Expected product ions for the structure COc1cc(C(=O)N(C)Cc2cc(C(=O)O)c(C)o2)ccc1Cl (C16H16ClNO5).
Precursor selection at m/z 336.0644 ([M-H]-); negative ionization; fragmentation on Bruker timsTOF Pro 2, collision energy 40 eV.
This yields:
INTENSE, >30%: 141.0115 [C7H6ClO-]	198.0332 [C9H9ClNO2-]	223.0040	224.0125
MODERATE, 5-30%: 179.9856 [C8H3ClNO2-]	197.0248	207.9806	238.0281
CCS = 192.1
